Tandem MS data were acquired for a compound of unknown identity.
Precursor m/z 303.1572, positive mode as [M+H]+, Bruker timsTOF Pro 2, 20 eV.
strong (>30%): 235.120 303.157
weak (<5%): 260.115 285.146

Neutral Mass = 302.1491
Precursor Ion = C14H19N6O2+
Fragments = 285.146 C14H17N6O+, 235.120 C11H15N4O2+
Neutral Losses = H2O (water) to 285.146
Formula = C14H18N6O2
Rdbe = 9
Groups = amide, tertiary amine, piperazine, imidazole, pyrimidine
Smiles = Cc1cc(C(=O)N2CCN(C)C(c3ncc[nH]3)C2)nc(O)n1
